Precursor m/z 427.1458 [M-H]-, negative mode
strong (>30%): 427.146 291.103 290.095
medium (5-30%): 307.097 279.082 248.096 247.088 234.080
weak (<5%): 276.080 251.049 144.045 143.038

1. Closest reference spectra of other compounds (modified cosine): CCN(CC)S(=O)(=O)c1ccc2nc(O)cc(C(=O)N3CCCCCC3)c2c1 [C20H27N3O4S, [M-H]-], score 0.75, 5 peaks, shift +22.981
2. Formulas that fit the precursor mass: C16H27F3N4O2S2 (+0.8 ppm), C19H29N2O5PS (-0.9 ppm), C26H21FN2O3 (-1.3 ppm), C21H24N4O4S (+2.9 ppm); 201 CHNOPSFCl formulas within 10 ppm
3. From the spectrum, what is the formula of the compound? C21H24N4O4S
4. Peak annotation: 290.095 C17H12N3O2-; 276.080 C13H14N3O2S-; 251.049 C11H11N2O3S-
5. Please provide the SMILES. CCN(CC)S(=O)(=O)c1ccc2nc(O)cc(C(=O)NCCc3ccccn3)c2c1
6. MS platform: Bruker timsTOF Pro 2
7. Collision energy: 40 eV
8. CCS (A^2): 203.0
